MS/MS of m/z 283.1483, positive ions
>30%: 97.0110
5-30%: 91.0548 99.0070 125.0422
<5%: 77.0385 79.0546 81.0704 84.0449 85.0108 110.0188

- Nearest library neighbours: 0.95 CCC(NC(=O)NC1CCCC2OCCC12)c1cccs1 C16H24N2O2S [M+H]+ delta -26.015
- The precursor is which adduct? [M+H]+
- What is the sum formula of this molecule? C14H22N2O2S
- What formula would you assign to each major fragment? 125.0422 C7H9S+, 110.0188 C6H6S+, 97.0110 C5H5S+, 81.0704 C6H9+, 79.0546 C6H7+
- What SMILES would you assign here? CCC(NC(=O)N1CC(C)OC(C)C1)c1cccs1
- Instrument: Bruker timsTOF Pro 2
- CE: 60 eV
- CCS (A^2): 166.7
